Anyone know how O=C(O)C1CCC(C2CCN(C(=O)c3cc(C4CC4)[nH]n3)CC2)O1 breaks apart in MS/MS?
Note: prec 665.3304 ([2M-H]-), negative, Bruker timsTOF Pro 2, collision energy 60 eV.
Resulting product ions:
m/z 107.061 intensiteit 2 C6H7N2-, m/z 150.068 intensiteit 9 C7H8N3O-, m/z 198.114 intensiteit 2 C10H16NO3-, m/z 288.170 intensiteit 6 C16H22N3O2-, m/z 332.162 intensiteit 100 C17H22N3O4-.
